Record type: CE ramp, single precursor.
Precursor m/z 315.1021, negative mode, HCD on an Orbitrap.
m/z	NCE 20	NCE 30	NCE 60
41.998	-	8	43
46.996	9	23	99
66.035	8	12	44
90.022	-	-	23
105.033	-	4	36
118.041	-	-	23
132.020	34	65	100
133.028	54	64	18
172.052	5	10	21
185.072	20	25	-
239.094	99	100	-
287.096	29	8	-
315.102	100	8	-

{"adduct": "[M-H]-", "fragments": "66.035 C4H4N-; 46.996 CH3S-; 41.998 CNO-", "formula": "C14H16N6OS", "smiles": "CSCCC(C(=O)Nc1ccn2nnnc2c1)n1cccc1"}
